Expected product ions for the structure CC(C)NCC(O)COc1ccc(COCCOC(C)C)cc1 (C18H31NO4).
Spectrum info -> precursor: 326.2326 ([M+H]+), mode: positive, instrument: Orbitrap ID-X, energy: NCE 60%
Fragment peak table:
45.0333/26; 56.0492/100; 58.0648/10; 72.0804/26; 74.0596/81; 89.0381/20; 91.0538/25; 94.0647/7;
98.0961/8; 105.0695/15; 107.0487/35; 116.1065/18; 119.0487/7; 120.0803/11; 121.0644/7; 133.0644/15
